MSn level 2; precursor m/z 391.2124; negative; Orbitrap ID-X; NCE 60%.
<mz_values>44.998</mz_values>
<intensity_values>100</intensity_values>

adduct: [M+HCOO]-
candidate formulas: C19H32F2OS (0.0 ppm), C11H28F2N6O4 (+0.5 ppm), C21H30O4 (-0.6 ppm), C12H29F3N6S (+4.5 ppm), C22H26N4 (-4.5 ppm); 14 CHNOPSFCl formulas within 5 ppm
formula: C21H30O4
class: Steroids and steroid derivatives / Hydroxysteroids
name: Corticosterone
smiles: CC12CCC(=O)C=C1CCC1C2C(O)CC2(C)C(C(=O)CO)CCC12
main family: Hominidae
